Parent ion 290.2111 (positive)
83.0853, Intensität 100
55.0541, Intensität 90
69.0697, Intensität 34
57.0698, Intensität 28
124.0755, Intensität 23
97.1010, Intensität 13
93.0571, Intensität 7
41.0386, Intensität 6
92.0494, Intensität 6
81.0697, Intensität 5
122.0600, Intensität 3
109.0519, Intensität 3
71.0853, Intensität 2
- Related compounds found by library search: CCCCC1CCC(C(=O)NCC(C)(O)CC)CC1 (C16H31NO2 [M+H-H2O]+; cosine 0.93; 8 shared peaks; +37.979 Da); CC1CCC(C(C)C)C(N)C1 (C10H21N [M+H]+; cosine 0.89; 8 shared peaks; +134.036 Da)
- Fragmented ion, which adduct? [M+H]+
- Based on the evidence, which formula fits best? C18H27NO2
- Output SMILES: COc1ccc(NC(=O)C2CC(C)CCC2C(C)C)cc1
- Which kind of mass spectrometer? Orbitrap ID-X
- CE: NCE 60%
